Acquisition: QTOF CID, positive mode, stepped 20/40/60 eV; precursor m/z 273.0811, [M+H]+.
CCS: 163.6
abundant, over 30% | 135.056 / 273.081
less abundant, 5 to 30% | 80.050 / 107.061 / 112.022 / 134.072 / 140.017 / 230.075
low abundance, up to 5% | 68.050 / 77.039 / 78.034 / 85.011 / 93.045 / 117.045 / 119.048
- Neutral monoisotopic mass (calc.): 272.0732
- The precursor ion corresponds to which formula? C13H13N4OS+
- Main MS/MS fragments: 107.061 C6H7N2+
- How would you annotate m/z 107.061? C6H7N2+
- Which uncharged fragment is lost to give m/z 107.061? C7H6N2OS
- Assigned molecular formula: C13H12N4OS
- Index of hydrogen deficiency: 10
- Which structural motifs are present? thiophene; pyrazole; pyrimidine
- Proposed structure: c1sc2[nH]c(C=Cc3ccn(C)n3)nc(=O)c2c1C
